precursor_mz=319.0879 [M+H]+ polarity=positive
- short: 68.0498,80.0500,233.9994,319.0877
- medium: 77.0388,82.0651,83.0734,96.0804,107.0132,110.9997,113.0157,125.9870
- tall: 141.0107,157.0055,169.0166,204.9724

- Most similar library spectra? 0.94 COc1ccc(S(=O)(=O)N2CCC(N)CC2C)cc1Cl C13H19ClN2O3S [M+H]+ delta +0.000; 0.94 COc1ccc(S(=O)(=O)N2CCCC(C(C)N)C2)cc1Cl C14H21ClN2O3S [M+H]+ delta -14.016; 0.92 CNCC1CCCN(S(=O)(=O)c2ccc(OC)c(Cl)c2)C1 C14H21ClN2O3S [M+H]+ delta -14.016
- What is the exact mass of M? 318.0805
- Formulas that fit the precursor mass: C13H19ClN2O3S (+0.4 ppm), C8H16F2N4O5S (-1.0 ppm), C11H24ClO4PS (-4.8 ppm), C13H13F3N2O4 (-6.7 ppm), C8H19FN4O4S2 (-8.0 ppm); 72 CHNOPSFCl formulas within 10 ppm
- Formula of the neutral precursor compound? C13H19ClN2O3S
- Write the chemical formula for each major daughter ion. 204.9724 C7H6ClO3S+; 141.0107 C7H6ClO+; 125.9870 C6H3ClO+; 113.0157 C6H6Cl+; 110.9997 C6H4Cl+; 83.0734 C5H9N+; 82.0651 C5H8N+; 77.0388 C6H5+
- Fingerprint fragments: 77.0388 = phenyl
- Candidate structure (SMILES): CNCC1CCN(S(=O)(=O)c2ccc(OC)c(Cl)c2)C1
- Instrument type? Bruker timsTOF Pro 2
- Collision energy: 40 eV
- Collision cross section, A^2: 174.2
